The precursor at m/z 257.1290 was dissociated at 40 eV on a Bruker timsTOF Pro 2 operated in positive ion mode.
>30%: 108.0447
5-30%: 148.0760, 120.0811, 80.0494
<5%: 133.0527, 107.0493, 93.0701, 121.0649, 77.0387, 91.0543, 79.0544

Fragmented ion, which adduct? [M+H]+
Elemental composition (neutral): C15H16N2O2
Can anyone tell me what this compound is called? 7-methyl-4-(1-methyl-1H-pyrrole-3-carbonyl)-3,4-dihydro-2H-1,4-benzoxazine
Please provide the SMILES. Cc1ccc2c(c1)OCCN2C(=O)c1ccn(C)c1
